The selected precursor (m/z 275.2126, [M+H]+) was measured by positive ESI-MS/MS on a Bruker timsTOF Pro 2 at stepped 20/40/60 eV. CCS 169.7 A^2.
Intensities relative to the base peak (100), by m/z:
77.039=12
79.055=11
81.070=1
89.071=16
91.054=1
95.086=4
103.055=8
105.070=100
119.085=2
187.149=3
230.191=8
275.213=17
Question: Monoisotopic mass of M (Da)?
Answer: 274.2045
Question: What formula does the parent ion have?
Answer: C17H27N2O+
Question: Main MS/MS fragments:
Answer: 230.191 C16H24N+; 105.070 C8H9+; 89.071 C3H9N2O+; 79.055 C6H7+; 77.039 C6H5+
Question: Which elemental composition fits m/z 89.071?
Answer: C3H9N2O+
Question: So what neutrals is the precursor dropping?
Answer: CH3NO (formamide (or NH3 + CO)) to 230.191
Question: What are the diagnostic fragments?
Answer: 77.039 = phenyl
Question: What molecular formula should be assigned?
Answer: C17H26N2O
Question: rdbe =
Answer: 6
Question: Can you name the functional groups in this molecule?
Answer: amide, secondary amine, benzene ring
Question: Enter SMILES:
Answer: Cc1cccc(C2(CNC(C)C(N)=O)CCCCC2)c1
